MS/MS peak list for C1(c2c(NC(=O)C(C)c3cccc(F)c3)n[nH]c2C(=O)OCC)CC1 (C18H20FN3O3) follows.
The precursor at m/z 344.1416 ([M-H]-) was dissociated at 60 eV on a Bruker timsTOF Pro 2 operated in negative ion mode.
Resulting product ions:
148.0522 / 100; 122.0725 / 83; 80.0504 / 76; 105.0455 / 55; 166.0636 / 16; 77.0146 / 11; 78.0355 / 11; 92.0249 / 10; 101.0396 / 10; 220.0718 / 9; 118.0409 / 8; 121.0382 / 6; 133.0289 / 5; 192.0434 / 4; 91.0307 / 4; 121.0659 / 4
CCS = 187.8
